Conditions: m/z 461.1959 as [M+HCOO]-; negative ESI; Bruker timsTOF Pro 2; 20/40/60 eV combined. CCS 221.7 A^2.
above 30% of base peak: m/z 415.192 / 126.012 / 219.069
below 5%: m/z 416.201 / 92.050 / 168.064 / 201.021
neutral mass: 416.1979
precursor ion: C23H30ClN4O4-
fragments: 416.201 C22H29ClN4O2-; 415.192 C22H28ClN4O2-; 219.069 C12H12ClN2-
neutral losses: CH2O2 (formic acid from the adduct) to 415.192
formula: C22H29ClN4O2
rdbe: 10
groups: amide, benzene ring, piperidine, pyrazole, aryl chloride
smiles: c1ccc(-n2ncc(C(=O)NC3CCN(C(=O)C(C)C)CC3)c2C(C)C)cc1Cl
name: 1-(3-chlorophenyl)-N-[1-(2-methylpropanoyl)piperidin-4-yl]-5-(propan-2-yl)-1H-pyrazole-4-carboxamide
